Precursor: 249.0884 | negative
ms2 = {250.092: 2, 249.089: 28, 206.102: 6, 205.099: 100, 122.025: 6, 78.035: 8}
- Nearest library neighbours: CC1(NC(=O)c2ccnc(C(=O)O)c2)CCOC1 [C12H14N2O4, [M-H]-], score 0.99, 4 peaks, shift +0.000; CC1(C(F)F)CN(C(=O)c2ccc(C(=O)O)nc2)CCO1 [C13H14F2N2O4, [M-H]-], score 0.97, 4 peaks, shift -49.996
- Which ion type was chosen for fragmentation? [M-H]-
- Which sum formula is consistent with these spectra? C12H14N2O4
- Neutral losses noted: CO2 (carbon dioxide) to 205.099
- Moieties: carboxylic acid; amide; pyridine
- Structure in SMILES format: O=C(NCC1CCCO1)c1ccnc(C(=O)O)c1
- MS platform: Bruker timsTOF Pro 2
- CE: stepped 20/40/60 eV
- CCS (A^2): 165.8
